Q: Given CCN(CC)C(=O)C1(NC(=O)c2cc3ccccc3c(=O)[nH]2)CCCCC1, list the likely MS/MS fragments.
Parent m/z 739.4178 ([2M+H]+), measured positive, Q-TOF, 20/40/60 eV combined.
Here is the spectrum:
74.097[41] = C4H12N+ | 172.040[8] = C10H6NO2+ | 252.104[3] = C16H14NO2+ | 269.129[100] = C16H17N2O2+ | 297.124[59] = C17H17N2O3+ | 370.214[34] = C21H28N3O3+
CCS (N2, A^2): 259.5
